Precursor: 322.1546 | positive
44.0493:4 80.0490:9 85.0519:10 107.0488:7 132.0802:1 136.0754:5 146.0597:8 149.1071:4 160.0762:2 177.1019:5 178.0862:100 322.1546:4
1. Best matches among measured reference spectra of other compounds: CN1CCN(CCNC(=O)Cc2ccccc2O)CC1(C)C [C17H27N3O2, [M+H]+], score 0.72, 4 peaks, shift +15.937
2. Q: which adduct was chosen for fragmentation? [M+H]+
3. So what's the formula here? C19H19N3O2
4. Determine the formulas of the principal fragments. 178.0862 C10H12NO2+; 146.0597 C9H8NO+; 136.0754 C8H10NO+; 107.0488 C7H7O+; 85.0519 C4H7NO+; 80.0490 C5H6N+; 44.0493 C2H6N+
5. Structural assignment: O=C(COc1ccccc1)NCCn1cc(-c2ccccc2)cn1
6. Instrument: Orbitrap ID-X
7. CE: NCE 30%
